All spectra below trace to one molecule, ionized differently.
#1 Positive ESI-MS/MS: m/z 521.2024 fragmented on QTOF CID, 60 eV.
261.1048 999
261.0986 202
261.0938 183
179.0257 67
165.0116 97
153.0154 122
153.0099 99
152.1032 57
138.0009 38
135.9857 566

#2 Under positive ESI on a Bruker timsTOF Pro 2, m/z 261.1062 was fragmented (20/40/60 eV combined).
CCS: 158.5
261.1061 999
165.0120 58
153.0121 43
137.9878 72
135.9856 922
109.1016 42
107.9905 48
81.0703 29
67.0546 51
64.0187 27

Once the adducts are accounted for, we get 260.0976 from 521.2024 as [2M+H]+, 260.0989 from 261.1062 as [M+H]+.
formula	C14H16N2OS
fragments	from the [M+H]+ precursor, 165.0120 C7H5N2OS+; 153.0121 C6H5N2OS+; 135.9856 C6H2NOS+; 107.9905 C5H2NS+; 67.0546 C5H7+
smiles	N#Cc1ccsc1C(=O)N1CC2CCCCC2C1
